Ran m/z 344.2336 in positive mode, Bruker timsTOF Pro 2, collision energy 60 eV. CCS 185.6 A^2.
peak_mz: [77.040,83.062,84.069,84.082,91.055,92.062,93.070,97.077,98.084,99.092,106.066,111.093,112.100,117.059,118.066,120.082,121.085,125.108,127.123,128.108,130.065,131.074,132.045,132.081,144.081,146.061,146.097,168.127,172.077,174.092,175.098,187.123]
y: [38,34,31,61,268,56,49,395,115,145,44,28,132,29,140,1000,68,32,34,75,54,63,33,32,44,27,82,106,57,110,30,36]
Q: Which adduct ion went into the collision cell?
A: [M+H]+
Q: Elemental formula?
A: C20H29N3O2
Q: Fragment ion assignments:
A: 120.082 C8H10N+, 97.077 C5H9N2+, 91.055 C7H7+
Q: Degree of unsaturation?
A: 8
Q: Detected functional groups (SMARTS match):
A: lactam; tertiary amine; benzene ring; piperazine
Q: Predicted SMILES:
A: Cc1ccc(N2CCC(N3CCN(CC4CCOC4)CC3)C2=O)cc1
